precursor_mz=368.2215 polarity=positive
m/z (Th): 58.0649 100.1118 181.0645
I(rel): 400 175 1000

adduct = [M]+
formula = C23H30NO3+
class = Benzopyrans / 1-benzopyrans
smiles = CC(C)[N+](C)(CCOC(=O)C1c2ccccc2Oc2ccccc21)C(C)C
name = propantheline
instrument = Orbitrap ID-X
collision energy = NCE 60%
